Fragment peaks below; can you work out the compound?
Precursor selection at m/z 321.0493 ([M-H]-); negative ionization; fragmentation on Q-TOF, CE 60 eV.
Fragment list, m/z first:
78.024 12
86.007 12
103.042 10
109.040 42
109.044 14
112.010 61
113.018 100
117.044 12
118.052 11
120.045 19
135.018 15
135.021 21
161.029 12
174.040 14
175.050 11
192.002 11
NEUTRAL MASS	322.0558
PRECURSOR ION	C13H13N4O2S2-
FRAGMENTS	113.018 C4H5N2S-; 112.010 C4H4N2S-; 109.040 C5H5N2O-
FORMULA	C13H14N4O2S2
RDBE	9
GROUPS	amide, thiazole
SMILES	Cc1cnc(NC(=O)C2CC2C(=O)Nc2ncc(C)s2)s1
